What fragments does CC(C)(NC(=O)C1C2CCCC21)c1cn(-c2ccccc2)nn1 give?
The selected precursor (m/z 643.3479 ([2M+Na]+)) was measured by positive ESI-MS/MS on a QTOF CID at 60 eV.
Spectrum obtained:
158.0970|13
333.1694|100 <C18H22N4NaO+>
